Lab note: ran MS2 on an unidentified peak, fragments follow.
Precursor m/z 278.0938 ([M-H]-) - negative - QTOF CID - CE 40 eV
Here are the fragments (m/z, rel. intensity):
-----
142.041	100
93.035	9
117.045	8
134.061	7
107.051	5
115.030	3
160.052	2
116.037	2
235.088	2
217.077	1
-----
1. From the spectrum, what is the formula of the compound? C16H13N3O2
2. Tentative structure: O=C(NC1COc2ccccc21)c1ccc2[nH]cnc2c1
